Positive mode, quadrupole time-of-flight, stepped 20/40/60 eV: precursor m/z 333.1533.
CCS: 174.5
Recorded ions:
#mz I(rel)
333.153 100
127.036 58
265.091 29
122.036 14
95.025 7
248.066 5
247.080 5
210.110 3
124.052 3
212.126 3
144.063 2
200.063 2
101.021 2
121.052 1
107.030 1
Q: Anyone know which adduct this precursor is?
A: [M+H]+
Q: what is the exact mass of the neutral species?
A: 332.1449
Q: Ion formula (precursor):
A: C17H19F2N4O+
Q: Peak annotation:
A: 265.091 C12H11F2N4O+; 248.066 C12H8F2N3O+; 247.080 C12H9F2N4+; 210.110 C12H14F2N+; 127.036 C7H5F2+; 122.036 C5H4N3O+
Q: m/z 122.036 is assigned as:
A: C5H4N3O+
Q: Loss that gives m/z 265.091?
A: C5H8
Q: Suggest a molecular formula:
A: C17H18F2N4O
Q: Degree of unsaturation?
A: 10
Q: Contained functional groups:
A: amide; aniline nitrogen; benzene ring; pyrimidine; aryl fluoride
Q: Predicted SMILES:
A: c1ncnc(N)c1C(=O)N(Cc1c(F)cccc1F)C1CCCC1
